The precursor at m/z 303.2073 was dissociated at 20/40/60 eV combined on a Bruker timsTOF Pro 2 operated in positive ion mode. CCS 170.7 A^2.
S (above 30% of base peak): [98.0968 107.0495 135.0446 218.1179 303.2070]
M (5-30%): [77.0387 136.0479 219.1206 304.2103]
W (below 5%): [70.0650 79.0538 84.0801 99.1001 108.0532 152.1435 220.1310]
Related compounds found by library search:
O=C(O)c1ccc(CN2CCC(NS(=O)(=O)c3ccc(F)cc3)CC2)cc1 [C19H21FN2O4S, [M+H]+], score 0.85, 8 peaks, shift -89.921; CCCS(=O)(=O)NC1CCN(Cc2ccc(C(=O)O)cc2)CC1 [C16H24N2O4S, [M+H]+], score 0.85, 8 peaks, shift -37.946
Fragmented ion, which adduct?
[M+H]+
Formulas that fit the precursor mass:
C11H26N8S (-0.3 ppm), C18H26N2O2 (+2.0 ppm), C8H24F2N8O2 (+3.3 ppm), C13H26F4N2O (+6.3 ppm), C15H30N2O2S (-9.2 ppm); 10 CHNOPSFCl formulas within 10 ppm
Which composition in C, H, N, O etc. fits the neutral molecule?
C18H26N2O2
Identify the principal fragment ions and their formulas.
218.1179 C13H16NO2+; 135.0446 C8H7O2+; 107.0495 C7H7O+; 98.0968 C6H12N+; 77.0387 C6H5+
What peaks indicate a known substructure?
77.0387 = phenyl, 70.0650 = pyrrolinium (proline/pyrrolidine immonium)
SMILES:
O=C(O)c1ccc(CN2CCC(CN3CCCCC3)C2)cc1
